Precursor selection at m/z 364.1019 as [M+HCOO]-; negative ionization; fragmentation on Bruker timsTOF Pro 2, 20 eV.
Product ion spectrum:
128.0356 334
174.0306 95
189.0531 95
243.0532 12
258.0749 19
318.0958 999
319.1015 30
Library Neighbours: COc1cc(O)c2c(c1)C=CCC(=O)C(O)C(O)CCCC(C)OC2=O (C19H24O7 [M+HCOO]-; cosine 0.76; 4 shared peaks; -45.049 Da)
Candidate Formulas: C14H16F3NO4 (+1.7 ppm), C7H22ClN7OS2 (+6.6 ppm), C17H21NOS2 (-8.6 ppm); 58 CHNOPSFCl formulas within 10 ppm
Formula: C14H16F3NO4
Smiles: COC(C(=O)NC1COCC1O)c1ccccc1C(F)(F)F
